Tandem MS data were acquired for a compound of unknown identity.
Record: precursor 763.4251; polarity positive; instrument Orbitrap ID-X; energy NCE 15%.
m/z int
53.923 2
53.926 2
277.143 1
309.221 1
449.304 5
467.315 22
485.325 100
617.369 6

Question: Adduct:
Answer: [M+H]+
Question: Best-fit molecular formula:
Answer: C41H62O13
Question: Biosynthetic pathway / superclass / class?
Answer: Terpenoids; Triterpenoids
Question: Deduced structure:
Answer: CC(C)C1=CC(=O)C(C)(C2C(O)CC3(C)C4CC=C5C(CCC(OC6OCC(O)C(O)C6OC6OC(C)C(O)C(O)C6O)C5(C)C)C4(C)C(=O)CC23C)O1
Question: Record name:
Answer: Picfeltarraenin IA
